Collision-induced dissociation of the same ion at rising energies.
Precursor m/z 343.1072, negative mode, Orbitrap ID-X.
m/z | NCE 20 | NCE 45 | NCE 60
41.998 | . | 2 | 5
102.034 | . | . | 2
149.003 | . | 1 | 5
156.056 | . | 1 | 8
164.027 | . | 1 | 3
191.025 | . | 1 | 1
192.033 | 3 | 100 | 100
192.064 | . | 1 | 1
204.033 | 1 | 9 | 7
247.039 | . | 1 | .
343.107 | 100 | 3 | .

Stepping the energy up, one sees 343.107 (C16H16ClN6O-) lose its lead to 192.033 (C9H7ClN3-).
adduct: [M-H]-
fragments: 192.033 C9H7ClN3-
formula: C16H17ClN6O
smiles: Cc1nn(C)cc1C(=O)NCCc1nc(-c2ccc(Cl)cc2)n[nH]1
